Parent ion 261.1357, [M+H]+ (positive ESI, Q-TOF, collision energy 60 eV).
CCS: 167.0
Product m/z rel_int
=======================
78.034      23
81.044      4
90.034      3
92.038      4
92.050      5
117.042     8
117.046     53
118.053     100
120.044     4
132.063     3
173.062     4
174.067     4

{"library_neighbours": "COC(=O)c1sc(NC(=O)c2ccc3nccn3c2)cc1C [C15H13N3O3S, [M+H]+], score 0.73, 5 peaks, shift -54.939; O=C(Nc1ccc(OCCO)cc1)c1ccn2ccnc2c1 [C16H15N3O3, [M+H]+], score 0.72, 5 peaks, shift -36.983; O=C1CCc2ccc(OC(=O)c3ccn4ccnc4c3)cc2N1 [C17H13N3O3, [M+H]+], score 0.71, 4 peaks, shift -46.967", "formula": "C13H16N4O2", "fragments": "174.067 C9H8N3O+, 118.053 C7H6N2+, 117.046 C7H5N2+, 92.038 C5H4N2+, 81.044 C4H5N2+", "neutral_losses": "C4H9NO (morpholine) to 174.067", "groups": "amide; secondary amine; pyridine; morpholine; imidazole", "smiles": "O=C(NCC1CNCCO1)c1ccc2nccn2c1"}
